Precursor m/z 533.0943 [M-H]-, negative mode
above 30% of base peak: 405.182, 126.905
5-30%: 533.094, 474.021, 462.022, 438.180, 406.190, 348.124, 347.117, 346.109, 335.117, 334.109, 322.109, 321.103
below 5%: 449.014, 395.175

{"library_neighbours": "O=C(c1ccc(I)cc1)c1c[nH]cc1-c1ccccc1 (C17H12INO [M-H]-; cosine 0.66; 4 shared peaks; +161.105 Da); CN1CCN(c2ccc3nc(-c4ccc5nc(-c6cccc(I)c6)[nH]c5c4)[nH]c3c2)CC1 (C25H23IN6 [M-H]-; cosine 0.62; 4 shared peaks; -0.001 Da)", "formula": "C25H23IN6", "precursor_ion": "C25H22IN6-", "groups": "tertiary amine; aniline nitrogen; benzene ring; piperazine; imidazole", "name": "ortho-iodoHoechst 33258", "smiles": "CN1CCN(c2ccc3nc(-c4ccc5nc(-c6ccccc6I)[nH]c5c4)[nH]c3c2)CC1", "instrument": "Orbitrap ID-X", "collision_energy": "NCE 60%"}
